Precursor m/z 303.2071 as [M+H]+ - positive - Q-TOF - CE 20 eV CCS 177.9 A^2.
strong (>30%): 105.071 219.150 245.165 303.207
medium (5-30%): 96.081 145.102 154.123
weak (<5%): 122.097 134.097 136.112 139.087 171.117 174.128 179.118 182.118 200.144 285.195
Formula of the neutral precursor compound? C18H26N2O2
In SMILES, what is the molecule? C(=O)(CN(C1CC1)C1(CO)CCC1)NCc1cccc(C)c1
